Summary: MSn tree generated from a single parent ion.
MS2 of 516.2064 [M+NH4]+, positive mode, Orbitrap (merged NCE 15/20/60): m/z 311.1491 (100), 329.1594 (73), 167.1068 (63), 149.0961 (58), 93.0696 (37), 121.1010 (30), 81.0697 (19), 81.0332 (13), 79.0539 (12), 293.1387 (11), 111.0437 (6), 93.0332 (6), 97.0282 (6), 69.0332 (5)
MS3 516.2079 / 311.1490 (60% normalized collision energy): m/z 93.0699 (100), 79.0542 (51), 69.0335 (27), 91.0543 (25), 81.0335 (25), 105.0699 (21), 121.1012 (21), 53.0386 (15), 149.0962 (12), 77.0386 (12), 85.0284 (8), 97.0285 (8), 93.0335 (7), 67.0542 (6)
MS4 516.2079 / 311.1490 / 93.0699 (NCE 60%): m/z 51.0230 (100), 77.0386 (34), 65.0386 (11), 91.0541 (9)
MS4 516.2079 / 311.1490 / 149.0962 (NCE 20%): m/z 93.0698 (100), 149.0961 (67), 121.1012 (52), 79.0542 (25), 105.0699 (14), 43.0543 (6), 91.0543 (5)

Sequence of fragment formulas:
C23H34NO12+, minus C7H11NO6 gives C16H23O6+, minus C9H14O6 gives C7H9+
C23H34NO12+, minus C7H11NO6 gives C16H23O6+, minus C6H10O5 gives C10H13O+
1. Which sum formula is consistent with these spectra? C23H30O12
2. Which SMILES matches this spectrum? CC(C)(O)C1CC=C(C(=O)OCC2OC(Oc3c(O)cc(C(=O)O)cc3O)C(O)C(O)C2O)CC1
3. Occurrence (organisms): Eucalyptus globulus
